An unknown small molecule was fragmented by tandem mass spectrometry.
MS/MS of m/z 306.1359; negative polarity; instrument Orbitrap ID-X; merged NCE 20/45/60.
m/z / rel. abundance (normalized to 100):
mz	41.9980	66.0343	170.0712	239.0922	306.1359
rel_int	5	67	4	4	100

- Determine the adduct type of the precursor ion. [M-H]-
- What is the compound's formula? C17H17N5O
- Please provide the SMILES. O=C(NCCn1cccc1)c1cccc(Nc2ncccn2)c1
